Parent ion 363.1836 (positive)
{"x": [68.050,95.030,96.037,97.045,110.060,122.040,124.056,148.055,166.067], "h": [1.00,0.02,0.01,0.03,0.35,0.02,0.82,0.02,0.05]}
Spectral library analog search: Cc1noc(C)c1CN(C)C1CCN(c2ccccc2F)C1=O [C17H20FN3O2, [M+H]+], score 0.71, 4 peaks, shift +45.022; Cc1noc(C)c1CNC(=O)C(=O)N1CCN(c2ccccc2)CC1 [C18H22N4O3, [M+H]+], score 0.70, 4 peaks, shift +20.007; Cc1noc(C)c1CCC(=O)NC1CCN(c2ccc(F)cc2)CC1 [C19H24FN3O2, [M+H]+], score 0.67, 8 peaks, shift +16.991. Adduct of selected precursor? [M+H]+. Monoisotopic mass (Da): 362.1754. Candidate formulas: C18H23FN4O3 (+2.5 ppm), C18H31FO2S2 (+3.8 ppm), C20H26O6 (+9.3 ppm), C12H28F2N4O4S (-10.0 ppm); 63 CHNOPSFCl formulas within 10 ppm. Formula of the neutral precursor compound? C18H23FN4O3. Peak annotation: 166.067 C9H9FNO+, 124.056 C7H7FN+, 110.060 C6H8NO+, 68.050 C4H6N+. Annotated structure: Cc1noc(C)c1CN(C)CC(=O)N(CCC(N)=O)c1ccc(F)cc1. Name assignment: 3-(2-{[(3,5-dimethyl-1,2-oxazol-4-yl)methyl](methyl)amino}-N-(4-fluorophenyl)acetamido)propanamide. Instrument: Bruker timsTOF Pro 2. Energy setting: 60 eV. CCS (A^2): 182.1.
